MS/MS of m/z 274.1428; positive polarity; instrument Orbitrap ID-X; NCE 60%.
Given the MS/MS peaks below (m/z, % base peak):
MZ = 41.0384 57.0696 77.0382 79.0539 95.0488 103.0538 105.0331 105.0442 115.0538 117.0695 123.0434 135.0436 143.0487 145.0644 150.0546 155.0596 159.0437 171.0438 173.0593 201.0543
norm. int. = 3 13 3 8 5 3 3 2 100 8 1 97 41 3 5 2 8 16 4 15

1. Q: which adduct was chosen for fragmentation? [M+H]+
2. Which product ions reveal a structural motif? 57.0696 = butyl cation
3. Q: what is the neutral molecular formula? C16H19NO3
4. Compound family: Benzodioxoles
5. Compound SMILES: c12cc(C=CC=CC(=O)NCC(C)C)ccc1OCO2
6. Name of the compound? Piperlonguminine
7. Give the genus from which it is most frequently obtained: Piper
